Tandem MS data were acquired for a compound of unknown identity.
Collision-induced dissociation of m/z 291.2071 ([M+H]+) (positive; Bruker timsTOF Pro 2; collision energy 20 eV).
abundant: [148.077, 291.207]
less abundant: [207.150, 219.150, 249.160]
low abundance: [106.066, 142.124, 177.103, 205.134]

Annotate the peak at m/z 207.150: C12H19N2O+. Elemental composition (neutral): C17H26N2O2. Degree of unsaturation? 6. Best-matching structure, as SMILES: CC(=O)Nc1cccc(CN(C(C)C)C2CCOCC2)c1.
